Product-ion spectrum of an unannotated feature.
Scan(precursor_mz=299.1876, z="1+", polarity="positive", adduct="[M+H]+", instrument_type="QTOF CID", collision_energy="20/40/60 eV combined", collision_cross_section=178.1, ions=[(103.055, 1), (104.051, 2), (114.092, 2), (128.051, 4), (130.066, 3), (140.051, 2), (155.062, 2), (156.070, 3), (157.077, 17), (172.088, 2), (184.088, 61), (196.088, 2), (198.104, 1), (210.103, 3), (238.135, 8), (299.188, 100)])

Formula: C17H22N4O
Smiles: OCCNC1CCN(c2cc(-c3ccccc3)ncn2)CC1
